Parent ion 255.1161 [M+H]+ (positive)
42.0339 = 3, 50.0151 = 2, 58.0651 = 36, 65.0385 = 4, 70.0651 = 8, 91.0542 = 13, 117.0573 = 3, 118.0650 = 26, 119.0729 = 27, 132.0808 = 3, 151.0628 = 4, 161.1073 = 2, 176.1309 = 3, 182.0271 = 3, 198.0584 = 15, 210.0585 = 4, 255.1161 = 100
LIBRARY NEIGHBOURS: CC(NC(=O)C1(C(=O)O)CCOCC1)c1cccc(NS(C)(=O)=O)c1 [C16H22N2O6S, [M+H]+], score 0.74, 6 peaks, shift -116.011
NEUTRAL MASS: 254.1089
FORMULA: C12H18N2O2S
FRAGMENTS: 198.0584 C9H12NO2S+; 119.0729 C8H9N+; 118.0650 C8H8N+; 70.0651 C4H8N+; 58.0651 C3H8N+
RDBE: 5
SMILES: c1(S(C)(=O)=O)ccc(N2CCN(C)CC2)cc1
INSTRUMENT: Orbitrap ID-X, MSn scans merged into one pseudo-MS2
COLLISION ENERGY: stepped or merged NCE 20/40/45/60
